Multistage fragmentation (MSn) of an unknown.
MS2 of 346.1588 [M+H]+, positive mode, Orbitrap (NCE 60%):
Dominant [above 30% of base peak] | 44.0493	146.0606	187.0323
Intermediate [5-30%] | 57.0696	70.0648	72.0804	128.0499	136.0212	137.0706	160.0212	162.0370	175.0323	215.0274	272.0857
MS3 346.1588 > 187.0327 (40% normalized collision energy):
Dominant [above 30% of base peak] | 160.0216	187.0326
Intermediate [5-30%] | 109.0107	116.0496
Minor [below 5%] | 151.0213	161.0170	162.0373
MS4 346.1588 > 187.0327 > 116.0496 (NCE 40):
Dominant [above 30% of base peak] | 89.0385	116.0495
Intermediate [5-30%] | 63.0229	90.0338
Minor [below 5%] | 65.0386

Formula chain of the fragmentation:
C18H24N3O2S+ -(C8H17NO2)-> C10H7N2S+
- Empirical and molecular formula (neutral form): C18H23N3O2S
- SMILES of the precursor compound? CCCCOCCCN1CC(=O)C(c2nc3ccccc3s2)=C1N
- Compound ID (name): (Chimeric precursor selection)
